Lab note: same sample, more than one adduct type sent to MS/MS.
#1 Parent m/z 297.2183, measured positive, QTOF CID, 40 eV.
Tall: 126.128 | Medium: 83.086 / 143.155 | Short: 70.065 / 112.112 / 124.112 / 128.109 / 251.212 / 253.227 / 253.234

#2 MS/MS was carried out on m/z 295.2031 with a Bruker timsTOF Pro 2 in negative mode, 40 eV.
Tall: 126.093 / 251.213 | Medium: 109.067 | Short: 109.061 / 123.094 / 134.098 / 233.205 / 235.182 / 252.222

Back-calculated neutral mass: 296.2110 from 297.2183 as [M+H]+; 296.2104 from 295.2031 as [M-H]-.
- Which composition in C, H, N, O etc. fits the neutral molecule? C16H28N2O3
- Determine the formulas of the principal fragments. from the [M+H]+ precursor, 143.155 C8H19N2+, 126.128 C8H16N+, 83.086 C6H11+
- SMILES: CC(NC(=O)C(C(=O)O)C1CCCC1)C1CCN(C)CC1
